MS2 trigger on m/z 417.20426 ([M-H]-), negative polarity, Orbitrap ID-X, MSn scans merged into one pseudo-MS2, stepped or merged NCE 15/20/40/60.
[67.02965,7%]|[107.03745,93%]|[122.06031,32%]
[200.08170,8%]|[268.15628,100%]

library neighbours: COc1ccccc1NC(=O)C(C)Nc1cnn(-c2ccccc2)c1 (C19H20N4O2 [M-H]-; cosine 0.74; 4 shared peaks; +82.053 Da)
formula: C23H26N6O2
fragments: 268.15628 C15H18N5-; 107.03745 C6H5NO-
groups: methoxy; tertiary amine; urea; benzene ring; piperazine
smiles: COc1ccccc1NC(=O)Nc1cccc(-c2ccc(N3CCN(C)CC3)nn2)c1
